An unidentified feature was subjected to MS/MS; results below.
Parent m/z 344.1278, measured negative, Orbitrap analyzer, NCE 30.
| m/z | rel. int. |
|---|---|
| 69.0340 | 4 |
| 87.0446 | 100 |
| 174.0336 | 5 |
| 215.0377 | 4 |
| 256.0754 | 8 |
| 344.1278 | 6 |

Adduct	[M-H]-
Neutral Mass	345.1358
Precursor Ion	C14H22N3O5S-
Fragments	256.0754 C10H14N3O3S-; 215.0377 C9H11O4S-; 174.0336 C5H8N3O2S-; 87.0446 C4H7O2-; 69.0340 C4H5O-
Formula	C14H23N3O5S
Rdbe	5
Groups	carboxylic acid; alcohol; sulfonamide; piperidine; pyrazole
Smiles	CCn1cc(S(=O)(=O)N2CCC(O)(C(C)(C)C(=O)O)CC2)cn1
